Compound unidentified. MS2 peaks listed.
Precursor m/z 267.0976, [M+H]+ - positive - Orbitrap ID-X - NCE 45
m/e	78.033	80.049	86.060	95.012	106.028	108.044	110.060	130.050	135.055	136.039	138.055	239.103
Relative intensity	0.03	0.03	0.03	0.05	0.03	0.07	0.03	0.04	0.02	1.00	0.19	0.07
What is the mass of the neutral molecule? 266.0903
Which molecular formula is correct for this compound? C12H14N2O5
Give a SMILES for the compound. COc1ccc(C(=O)N2CCOC(C(=O)O)C2)cn1
